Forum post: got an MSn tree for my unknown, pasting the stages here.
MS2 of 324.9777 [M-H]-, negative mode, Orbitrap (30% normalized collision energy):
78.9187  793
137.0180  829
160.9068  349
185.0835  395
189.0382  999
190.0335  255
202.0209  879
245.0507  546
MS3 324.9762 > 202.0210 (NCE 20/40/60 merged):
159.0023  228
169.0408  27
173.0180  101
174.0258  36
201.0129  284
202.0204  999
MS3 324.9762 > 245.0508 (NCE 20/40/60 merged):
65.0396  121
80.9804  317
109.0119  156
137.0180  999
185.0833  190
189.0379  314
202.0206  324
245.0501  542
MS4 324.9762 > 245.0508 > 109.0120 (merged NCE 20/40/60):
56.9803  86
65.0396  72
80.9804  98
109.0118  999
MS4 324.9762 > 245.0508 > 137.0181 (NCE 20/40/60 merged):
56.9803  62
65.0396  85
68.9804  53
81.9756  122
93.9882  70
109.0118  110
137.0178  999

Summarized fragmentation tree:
C11H10BrN4OS- -(BrH)-> C11H9N4OS- -(C5H4N4O)-> C6H5S-
C11H10BrN4OS- -(BrH)-> C11H9N4OS- -(C5H4N2O)-> C6H5N2S-
Chemical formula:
C11H11BrN4OS
Elucidated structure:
CC(=NNC(=O)c1cc(C)[nH]n1)c1ccc(Br)s1
